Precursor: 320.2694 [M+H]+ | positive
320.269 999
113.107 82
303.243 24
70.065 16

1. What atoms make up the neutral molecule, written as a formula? C19H33N3O
2. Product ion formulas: 113.107 C6H13N2+
3. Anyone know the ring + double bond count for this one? 5
4. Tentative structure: N1(CC(=O)N(C)CC23CC4CC(CC(C4)C2)C3)CCC(N)CC1
5. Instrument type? Orbitrap ID-X
6. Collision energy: 20% (normalized)
